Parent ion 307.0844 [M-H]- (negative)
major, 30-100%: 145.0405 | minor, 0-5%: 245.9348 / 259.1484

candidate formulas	C10H17ClF4N2O2 (+0.7 ppm), C16H12N4O3 (+2.4 ppm), C14H9FN8 (-5.7 ppm), C15H16O7 (+6.7 ppm), C13H22ClO4P (-8.9 ppm); 53 CHNOPSFCl formulas within 10 ppm
formula	C16H12N4O3
name	N-(4-carbamoylphenyl)-5-(pyridin-3-yl)-1,2-oxazole-3-carboxamide
smiles	NC(=O)c1ccc(NC(=O)c2cc(-c3cccnc3)on2)cc1
instrument	Bruker timsTOF Pro 2
collision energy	20 eV
ccs	183.9
